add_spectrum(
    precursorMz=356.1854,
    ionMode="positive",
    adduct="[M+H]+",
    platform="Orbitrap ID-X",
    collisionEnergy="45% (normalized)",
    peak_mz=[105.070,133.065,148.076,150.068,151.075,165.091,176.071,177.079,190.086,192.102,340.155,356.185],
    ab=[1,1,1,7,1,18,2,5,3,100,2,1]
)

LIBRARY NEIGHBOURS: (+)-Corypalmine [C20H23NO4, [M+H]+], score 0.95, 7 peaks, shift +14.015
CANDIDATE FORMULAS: C21H25NO4 (-0.7 ppm), C22H26FNS (+3.2 ppm), C22H21N5 (-4.4 ppm); 22 CHNOPSFCl formulas within 5 ppm
FORMULA: C21H25NO4
FRAGMENTS: 192.102 C11H14NO2+, 177.079 C10H11NO2+, 165.091 C10H13O2+, 150.068 C9H10O2+
SMILES: COc1cc2c(cc1OC)C1Cc3ccc(OC)c(OC)c3CN1CC2
NAME: Rotundine
REPORTED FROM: Corydalis cava, Stephania venosa, Corydalis yanhusuo, Corydalis pallida and 47 more
